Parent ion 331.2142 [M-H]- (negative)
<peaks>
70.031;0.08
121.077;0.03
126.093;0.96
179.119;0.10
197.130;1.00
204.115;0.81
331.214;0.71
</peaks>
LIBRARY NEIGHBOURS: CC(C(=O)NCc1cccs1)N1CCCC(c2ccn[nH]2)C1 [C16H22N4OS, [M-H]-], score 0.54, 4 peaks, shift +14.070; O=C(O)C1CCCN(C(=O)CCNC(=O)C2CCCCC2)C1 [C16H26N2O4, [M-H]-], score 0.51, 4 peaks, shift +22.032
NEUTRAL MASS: 332.2212
FORMULA: C18H28N4O2
FRAGMENTS: 204.115 C11H14N3O-; 197.130 C10H17N2O2-; 179.119 C10H15N2O-; 126.093 C7H12NO-; 70.031 C3H4NO-
SMILES: O=C(CCNC(=O)C1CCCCC1)NCc1[nH]nc2c1CCCC2
INSTRUMENT: Bruker timsTOF Pro 2
COLLISION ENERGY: 20/40/60 eV combined
CCS: 183.7
